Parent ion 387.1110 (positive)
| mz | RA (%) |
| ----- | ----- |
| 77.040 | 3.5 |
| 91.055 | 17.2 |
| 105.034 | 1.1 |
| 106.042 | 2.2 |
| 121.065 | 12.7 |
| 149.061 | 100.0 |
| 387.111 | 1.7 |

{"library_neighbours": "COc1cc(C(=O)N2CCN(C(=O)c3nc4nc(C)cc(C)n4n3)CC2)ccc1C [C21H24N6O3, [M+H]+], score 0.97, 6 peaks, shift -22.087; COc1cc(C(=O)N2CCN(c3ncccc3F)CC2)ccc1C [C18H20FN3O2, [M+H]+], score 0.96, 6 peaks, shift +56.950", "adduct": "[M+H]+", "neutral_mass": "386.1024", "formula": "C16H17F3N4O2S", "fragments": "149.061 C9H9O2+", "name": "1-(3-methoxy-4-methylbenzoyl)-4-[5-(trifluoromethyl)-1,3,4-thiadiazol-2-yl]piperazine", "smiles": "COc1cc(C(=O)N2CCN(c3nnc(C(F)(F)F)s3)CC2)ccc1C", "instrument": "Bruker timsTOF Pro 2", "collision_energy": "stepped 20/40/60 eV", "ccs": "185.7"}
